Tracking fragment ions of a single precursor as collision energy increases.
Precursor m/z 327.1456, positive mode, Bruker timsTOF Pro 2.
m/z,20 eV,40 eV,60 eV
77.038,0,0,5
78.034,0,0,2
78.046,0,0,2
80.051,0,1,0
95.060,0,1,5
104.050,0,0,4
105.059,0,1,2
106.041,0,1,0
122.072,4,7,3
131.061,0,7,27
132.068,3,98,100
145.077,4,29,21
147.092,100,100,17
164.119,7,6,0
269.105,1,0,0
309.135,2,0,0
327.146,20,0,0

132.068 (C8H8N2+) becomes the base peak at high energy, while 147.092 (C9H11N2+) holds that role at low energy.
Adduct:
[M+H]+
What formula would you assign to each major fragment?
147.092 C9H11N2+, 145.077 C9H9N2+, 132.068 C8H8N2+, 131.061 C8H7N2+
Provide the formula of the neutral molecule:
C17H18N4O3
Elucidated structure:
Cc1ccnc(C(NC(=O)Cc2ccc([N+](=O)[O-])cc2)C2CC2)n1
